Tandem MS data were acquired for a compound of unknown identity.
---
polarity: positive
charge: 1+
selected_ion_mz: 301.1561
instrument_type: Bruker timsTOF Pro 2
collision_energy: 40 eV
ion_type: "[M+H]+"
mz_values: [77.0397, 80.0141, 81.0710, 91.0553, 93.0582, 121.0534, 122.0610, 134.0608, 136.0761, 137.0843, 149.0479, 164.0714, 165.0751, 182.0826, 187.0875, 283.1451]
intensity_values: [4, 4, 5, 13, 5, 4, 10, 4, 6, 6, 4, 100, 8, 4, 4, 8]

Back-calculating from [M+H]+, 301.1561 - 1.0073 yields a neutral mass of 300.1488 Da.
We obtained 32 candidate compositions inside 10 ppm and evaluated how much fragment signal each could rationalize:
C14H21FN2O4 +1.0 ppm, 94%
C10H20N8OS +2.5 ppm, 94%
C17H20N2O3 +4.8 ppm, 96%
Coverage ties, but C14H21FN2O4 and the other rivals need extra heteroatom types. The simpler C17H20N2O3 is right (+4.8 ppm; RDBE 9).
Interpreting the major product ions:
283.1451 C17H19N2O2+, loss of water (H2O)
164.0714 C9H10NO2+, loss of C8H11NO
137.0843 C8H11NO+, loss of C9H10NO2
136.0761 C8H10NO+, loss of C9H11NO2
122.0610 C7H8NO+, loss of C10H13NO2
91.0553 C7H7+, loss of C10H14N2O3
81.0710 C6H9+, loss of C11H12N2O3
Each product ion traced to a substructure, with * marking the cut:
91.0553 *c1ccc(C)cc1*
Annotation: COc1ccc(C)cc1NC(=O)c1noc2c1CCCCC2, C17H20N2O3
